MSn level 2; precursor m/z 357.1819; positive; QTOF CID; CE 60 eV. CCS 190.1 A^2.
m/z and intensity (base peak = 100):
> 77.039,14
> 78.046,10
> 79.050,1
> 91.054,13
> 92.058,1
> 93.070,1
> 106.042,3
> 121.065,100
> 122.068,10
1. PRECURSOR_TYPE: [M+H]+
2. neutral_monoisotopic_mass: 356.1736
3. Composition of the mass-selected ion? C20H25N2O4+
4. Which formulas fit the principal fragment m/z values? 121.065 C8H9O+; 91.054 C7H7+; 77.039 C6H5+
5. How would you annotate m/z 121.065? C8H9O+
6. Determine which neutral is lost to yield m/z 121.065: C12H16N2O3
7. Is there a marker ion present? 121.065 = methoxybenzyl, 91.054 = benzyl/tropylium, 77.039 = phenyl
8. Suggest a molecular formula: C20H24N2O4
9. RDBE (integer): 10
10. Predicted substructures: amide; methoxy; tertiary amine; benzene ring
11. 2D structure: COc1ccc(CN(C)CC(=O)Nc2ccc3c(c2)OCCCO3)cc1
12. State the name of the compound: N-(3,4-dihydro-2H-1,5-benzodioxepin-7-yl)-2-{[(4-methoxyphenyl)methyl](methyl)amino}acetamide
